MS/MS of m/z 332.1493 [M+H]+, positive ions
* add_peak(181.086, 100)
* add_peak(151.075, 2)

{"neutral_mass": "331.1420", "formula": "C18H21NO5", "fragments": "181.086 C10H13O3+", "smiles": "COc1cc(OC)c(OC)cc1CNCc1ccc2c(c1)OCO2", "instrument": "Orbitrap ID-X", "collision_energy": "NCE 20%"}
